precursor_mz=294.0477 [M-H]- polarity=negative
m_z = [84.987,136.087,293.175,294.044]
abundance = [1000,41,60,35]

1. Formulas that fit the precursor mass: C13H14ClN3OS (+1.2 ppm), C19H6FN3 (+1.4 ppm), C8H14ClF4N3S (+5.7 ppm); 51 CHNOPSFCl formulas within 10 ppm
2. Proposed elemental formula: C13H14ClN3OS
3. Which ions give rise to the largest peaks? 84.987 C2HN2S-
4. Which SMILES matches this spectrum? CC(C)C(NC(=O)c1cnns1)c1ccc(Cl)cc1
5. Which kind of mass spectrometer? Bruker timsTOF Pro 2
6. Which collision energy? 20/40 eV combined
7. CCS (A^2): 167.1
